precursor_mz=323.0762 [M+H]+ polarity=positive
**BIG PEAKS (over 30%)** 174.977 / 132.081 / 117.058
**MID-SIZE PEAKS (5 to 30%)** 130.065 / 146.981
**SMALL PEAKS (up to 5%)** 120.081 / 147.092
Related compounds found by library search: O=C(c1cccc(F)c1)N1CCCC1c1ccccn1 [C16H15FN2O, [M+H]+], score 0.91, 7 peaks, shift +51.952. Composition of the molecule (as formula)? C16H13ClF2N2O. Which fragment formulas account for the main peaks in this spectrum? 174.977 C7H2ClF2O+, 146.981 C6H2ClF2+, 132.081 C9H10N+, 130.065 C9H8N+, 117.058 C8H7N+. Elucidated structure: c1(Cl)cc(F)c(F)cc1C(=O)N1CCCC1c1ccccn1. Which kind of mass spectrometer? Bruker timsTOF Pro 2. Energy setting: 40 eV. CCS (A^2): 166.1.
